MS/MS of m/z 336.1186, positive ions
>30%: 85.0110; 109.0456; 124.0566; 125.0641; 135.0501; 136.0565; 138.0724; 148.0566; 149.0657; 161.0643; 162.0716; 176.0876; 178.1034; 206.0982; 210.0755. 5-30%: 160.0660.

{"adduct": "[M+H]+", "candidate_formulas": "C10H18ClN7O4 (+1.3 ppm), C16H18FN3O2S (+2.8 ppm), C14H20F2NO4P (+4.5 ppm), C8H17ClF3N7O2 (+8.6 ppm), C16H15F2N3O3 (+9.5 ppm); 69 CHNOPSFCl formulas within 10 ppm", "formula": "C16H18FN3O2S", "precursor_ion": "C16H19FN3O2S+", "diagnostic_ions": "109.0456 = fluorobenzyl", "rdbe": "9", "smiles": "Cc1cc(F)ccc1N1CCCC(SCc2noc(C)n2)C1=O", "name": "1-(4-fluoro-2-methylphenyl)-3-{[(5-methyl-1,2,4-oxadiazol-3-yl)methyl]sulfanyl}piperidin-2-one", "instrument": "Bruker timsTOF Pro 2", "collision_energy": "60 eV", "ccs": "173.1"}
